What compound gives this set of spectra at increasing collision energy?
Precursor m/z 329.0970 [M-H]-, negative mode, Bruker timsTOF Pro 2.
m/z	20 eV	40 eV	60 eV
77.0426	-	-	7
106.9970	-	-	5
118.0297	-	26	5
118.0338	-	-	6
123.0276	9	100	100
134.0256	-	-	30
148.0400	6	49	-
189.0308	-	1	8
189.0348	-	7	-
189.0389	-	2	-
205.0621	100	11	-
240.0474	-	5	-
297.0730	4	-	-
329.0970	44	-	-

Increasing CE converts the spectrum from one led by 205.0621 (C10H9N2O3-) to one led by 123.0276 (C7H7S-).
1. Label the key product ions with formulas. 205.0621 C10H9N2O3-; 148.0400 C8H6NO2-; 123.0276 C7H7S-; 118.0297 C7H4NO-
2. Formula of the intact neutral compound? C17H18N2O3S
3. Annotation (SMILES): CNC(=O)c1ccc(OC)c(NC(=O)c2sccc2C2CC2)c1
